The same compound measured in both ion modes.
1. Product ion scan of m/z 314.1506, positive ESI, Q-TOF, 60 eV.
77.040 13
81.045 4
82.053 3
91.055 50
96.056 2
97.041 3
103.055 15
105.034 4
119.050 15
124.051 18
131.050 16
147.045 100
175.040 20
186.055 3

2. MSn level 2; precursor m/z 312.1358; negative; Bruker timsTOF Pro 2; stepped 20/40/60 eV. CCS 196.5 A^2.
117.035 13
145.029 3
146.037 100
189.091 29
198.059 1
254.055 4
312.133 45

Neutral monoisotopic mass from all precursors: 313.1433 from 314.1506 as [M+H]+, 313.1431 from 312.1358 as [M-H]-.
What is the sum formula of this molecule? C17H19N3O3. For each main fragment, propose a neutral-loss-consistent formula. from the [M+H]+ precursor, 175.040 C10H7O3+; 147.045 C9H7O2+; 131.050 C9H7O+; 124.051 C5H6N3O+; 91.055 C7H7+. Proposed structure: CCCOc1ccc2c(c1)OCC(C(=O)Nc1cnn(C)c1)=C2.
